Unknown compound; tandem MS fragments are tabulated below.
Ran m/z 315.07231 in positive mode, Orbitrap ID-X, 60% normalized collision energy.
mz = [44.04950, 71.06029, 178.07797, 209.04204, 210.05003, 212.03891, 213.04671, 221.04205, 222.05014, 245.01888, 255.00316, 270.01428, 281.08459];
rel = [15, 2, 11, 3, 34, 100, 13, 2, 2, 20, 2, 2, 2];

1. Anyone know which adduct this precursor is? [M+H]+
2. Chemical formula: C17H15ClN2S
3. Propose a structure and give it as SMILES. c1cc(Cl)cc2c1SCc1ccccc1C2C1=NCCN1
4. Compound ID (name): 2-(2-chloro-6,11-dihydrodibenzo[b,e]thiepin-11-yl)-4,5-dihydro-1H-imidazole
